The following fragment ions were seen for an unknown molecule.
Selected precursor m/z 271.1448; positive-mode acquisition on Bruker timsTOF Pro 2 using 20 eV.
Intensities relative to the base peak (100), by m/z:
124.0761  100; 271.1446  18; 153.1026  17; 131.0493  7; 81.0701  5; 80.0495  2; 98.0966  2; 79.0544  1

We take [M+H]+, so the intact neutral weighs 271.1448 - 1.0073 = 270.1375 Da.
Even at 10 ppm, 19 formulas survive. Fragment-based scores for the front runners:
C13H19FN2O3 -1.7 ppm, 95%
C16H18N2O2 +2.6 ppm, 100%
C9H15FN8O +8.3 ppm, 100%
C13H22N2O2S -9.9 ppm, 95%
Fragment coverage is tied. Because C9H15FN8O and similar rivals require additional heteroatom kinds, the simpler C16H18N2O2 is chosen (+2.6 ppm; RDBE 9).
Working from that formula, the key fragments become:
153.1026 C8H13N2O+, loss of C8H6O
131.0493 C9H7O+, loss of C7H12N2O
124.0761 C7H10NO+, loss of C9H9NO
81.0701 C6H9+, loss of C10H10N2O2
Annotation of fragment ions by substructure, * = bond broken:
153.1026 *CNC(=O)N1CC2CCC1C2
131.0493 *Cc1coc2ccccc12
124.0761 *C(=O)N1CC2CCC1C2
81.0701 *CC1CCC(*)C1
It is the C16H18N2O2 compound drawn as O=C(NCc1coc2ccccc12)N1CC2CCC1C2.
